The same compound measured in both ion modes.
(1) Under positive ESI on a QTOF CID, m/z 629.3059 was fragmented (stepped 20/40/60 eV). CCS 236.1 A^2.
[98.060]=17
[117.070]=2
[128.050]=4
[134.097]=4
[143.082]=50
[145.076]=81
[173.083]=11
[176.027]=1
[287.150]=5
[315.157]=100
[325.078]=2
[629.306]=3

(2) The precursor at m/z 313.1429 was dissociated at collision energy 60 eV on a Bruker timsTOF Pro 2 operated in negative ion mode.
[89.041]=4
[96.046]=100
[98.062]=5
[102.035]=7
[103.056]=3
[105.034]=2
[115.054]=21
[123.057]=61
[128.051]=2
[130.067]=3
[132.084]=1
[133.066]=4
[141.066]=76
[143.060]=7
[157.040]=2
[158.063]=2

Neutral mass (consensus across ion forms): 314.1493 from 629.3059 as [2M+H]+; 314.1502 from 313.1429 as [M-H]-
FORMULA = C15H18N6O2
FRAGMENTS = from the [2M+H]+ precursor, 315.157 C15H19N6O2+, 173.083 C9H9N4+, 145.076 C9H9N2+, 143.082 C6H11N2O2+, 98.060 C5H8NO+
SMILES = CC(NC(=O)C1CCCC(=O)N1)c1ccc(-c2nn[nH]n2)cc1
